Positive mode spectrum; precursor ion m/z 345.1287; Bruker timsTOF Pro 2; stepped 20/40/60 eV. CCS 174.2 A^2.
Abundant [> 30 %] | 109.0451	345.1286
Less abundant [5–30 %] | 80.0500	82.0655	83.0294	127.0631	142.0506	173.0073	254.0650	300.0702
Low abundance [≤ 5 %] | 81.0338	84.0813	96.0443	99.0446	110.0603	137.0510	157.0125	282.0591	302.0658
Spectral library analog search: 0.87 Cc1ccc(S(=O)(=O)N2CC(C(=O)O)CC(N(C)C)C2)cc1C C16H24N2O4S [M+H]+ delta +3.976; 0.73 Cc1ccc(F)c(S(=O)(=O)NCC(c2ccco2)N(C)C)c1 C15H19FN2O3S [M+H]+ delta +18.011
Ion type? [M+H]+
Which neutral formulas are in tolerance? C18H20F4S (-2.2 ppm), C15H21FN2O4S (+2.4 ppm), C10H16N8O6 (+6.2 ppm), C14H20F4O5 (-9.5 ppm); 81 CHNOPSFCl formulas within 10 ppm
What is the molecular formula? C15H21FN2O4S
Which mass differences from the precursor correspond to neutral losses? C2H7N (dimethylamine or ethylamine) to 300.0702
What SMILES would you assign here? c1c(S(=O)(=O)N2CC(C(=O)O)CC(N(C)C)C2)ccc(C)c1F
